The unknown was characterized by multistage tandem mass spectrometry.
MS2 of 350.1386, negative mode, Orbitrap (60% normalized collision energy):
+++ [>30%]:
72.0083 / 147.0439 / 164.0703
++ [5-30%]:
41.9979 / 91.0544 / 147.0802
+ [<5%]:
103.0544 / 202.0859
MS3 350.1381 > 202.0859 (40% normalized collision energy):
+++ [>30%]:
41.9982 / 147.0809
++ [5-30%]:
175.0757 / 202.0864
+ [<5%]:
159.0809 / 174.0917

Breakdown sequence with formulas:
C21H20NO4- -(C9H8O2)-> C12H12NO2-
Question: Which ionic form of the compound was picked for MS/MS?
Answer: [M-H]-
Question: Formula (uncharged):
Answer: C21H21NO4
Question: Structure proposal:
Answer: Cc1cc2occ(CC(=O)NC(Cc3ccccc3)C(=O)O)c2cc1C
